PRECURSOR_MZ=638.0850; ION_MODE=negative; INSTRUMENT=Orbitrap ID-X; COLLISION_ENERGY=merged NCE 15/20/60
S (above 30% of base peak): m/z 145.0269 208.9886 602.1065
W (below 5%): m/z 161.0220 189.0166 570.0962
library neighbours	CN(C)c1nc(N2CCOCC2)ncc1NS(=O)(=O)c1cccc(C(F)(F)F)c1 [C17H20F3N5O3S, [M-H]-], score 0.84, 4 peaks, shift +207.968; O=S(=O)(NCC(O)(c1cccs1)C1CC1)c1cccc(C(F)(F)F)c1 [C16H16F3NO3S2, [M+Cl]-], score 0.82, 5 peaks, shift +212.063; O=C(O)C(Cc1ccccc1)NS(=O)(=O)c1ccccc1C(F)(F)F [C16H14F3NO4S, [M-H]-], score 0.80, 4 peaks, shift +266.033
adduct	[M+Cl]-
formula	C27H23F6NO6S
precursor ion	C27H23ClF6NO6S-
fragments	602.1065 C27H22F6NO6S-, 208.9886 C7H4F3O2S-, 161.0220 C7H4F3O-, 145.0269 C7H4F3-
rdbe	14
name	Cintirorgon
smiles	CC(C)(CC1CN(S(=O)(=O)c2cccc(C(F)(F)F)c2)c2cc(-c3cc(F)cc(OC(F)F)c3)ccc2O1)C(=O)O
